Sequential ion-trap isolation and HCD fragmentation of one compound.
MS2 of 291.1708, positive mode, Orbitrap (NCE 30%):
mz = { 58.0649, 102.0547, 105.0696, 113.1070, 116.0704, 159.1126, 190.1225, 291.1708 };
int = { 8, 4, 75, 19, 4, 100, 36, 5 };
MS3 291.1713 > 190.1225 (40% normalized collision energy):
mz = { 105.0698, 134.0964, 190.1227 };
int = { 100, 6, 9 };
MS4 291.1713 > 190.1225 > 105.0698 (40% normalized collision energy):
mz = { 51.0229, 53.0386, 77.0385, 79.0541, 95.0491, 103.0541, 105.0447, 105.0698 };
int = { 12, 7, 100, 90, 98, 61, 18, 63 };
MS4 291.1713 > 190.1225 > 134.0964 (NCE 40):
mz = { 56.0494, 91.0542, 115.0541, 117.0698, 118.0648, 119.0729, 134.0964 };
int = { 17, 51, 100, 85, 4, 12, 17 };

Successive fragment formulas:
C16H23N2O3+ -(C4H7NO2)-> C12H16NO+ -(C4H7NO)-> C8H9+
C16H23N2O3+ -(C4H7NO2)-> C12H16NO+ -(C3H4O)-> C9H12N+
Ionization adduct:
[M+H]+
Empirical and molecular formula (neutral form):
C16H22N2O3
Compound:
2-[4-(2-phenylpropanoyl)-1,4-diazepan-1-yl]acetic acid
Proposed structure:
O=C(O)CN1CCCN(C(=O)C(C)c2ccccc2)CC1
